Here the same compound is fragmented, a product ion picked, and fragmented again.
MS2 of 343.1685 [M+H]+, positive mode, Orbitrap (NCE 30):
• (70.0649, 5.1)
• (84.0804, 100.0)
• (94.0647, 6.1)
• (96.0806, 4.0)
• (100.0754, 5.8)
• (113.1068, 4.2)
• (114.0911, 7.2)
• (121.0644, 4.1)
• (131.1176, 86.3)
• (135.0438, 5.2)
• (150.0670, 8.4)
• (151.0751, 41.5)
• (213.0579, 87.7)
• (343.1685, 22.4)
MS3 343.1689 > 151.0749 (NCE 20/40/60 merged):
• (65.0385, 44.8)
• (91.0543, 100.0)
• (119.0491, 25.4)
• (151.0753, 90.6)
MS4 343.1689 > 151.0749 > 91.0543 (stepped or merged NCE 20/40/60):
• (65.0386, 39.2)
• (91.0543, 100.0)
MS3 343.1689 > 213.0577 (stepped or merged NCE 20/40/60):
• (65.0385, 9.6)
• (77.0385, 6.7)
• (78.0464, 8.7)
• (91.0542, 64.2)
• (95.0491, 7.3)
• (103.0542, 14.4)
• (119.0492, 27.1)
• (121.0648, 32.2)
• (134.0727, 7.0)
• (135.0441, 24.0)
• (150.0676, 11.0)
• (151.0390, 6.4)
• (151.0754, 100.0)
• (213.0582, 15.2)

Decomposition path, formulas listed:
C16H27N2O4S+ -(C6H14N2O)-> C10H13O3S+
Q: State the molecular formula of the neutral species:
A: C16H26N2O4S
Q: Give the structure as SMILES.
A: COc1cc(C(C)NCC2(O)CCN(C)C2)ccc1S(C)(=O)=O
